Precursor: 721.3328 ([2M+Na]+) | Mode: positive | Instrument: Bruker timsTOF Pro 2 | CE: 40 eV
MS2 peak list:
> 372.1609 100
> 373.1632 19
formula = C19H27NO3S
